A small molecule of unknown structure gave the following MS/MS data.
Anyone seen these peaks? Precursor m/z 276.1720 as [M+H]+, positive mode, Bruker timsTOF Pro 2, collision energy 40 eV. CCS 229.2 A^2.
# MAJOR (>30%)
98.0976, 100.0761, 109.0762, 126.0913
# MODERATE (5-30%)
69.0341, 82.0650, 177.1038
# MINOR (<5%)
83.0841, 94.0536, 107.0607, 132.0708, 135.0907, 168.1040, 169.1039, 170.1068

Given [M+H]+, one obtains M = 276.1720 - 1.0073 = 275.1647 Da.
The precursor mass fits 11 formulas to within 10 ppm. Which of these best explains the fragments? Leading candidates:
C12H22FN3O3 +0.7 ppm, 98%
C8H21N9S +2.4 ppm, 93%
C15H21N3O2 +4.9 ppm, 99%
C12H25N3O2S -7.4 ppm, 96%
C10H22ClN7 +8.0 ppm, 90%
Tie-break: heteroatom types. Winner C15H21N3O2 (+4.9 ppm, RDBE 7); runner-up C12H22FN3O3 needs more element kinds.
Fragment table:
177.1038 C10H13N2O+, loss of C5H9NO
168.1040 C9H14NO2+, loss of C6H8N2
126.0913 C7H12NO+, loss of C8H10N2O
109.0762 C6H9N2+, loss of C9H13NO2
100.0761 C5H10NO+, loss of C10H12N2O
98.0976 C6H12N+, loss of C9H10N2O2
82.0650 C5H8N+, loss of C10H14N2O2
69.0341 C4H5O+, loss of C11H17N3O
Correct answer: CC(CC(=O)N(C)c1ccccn1)N1CCCCC1=O with formula C15H21N3O2
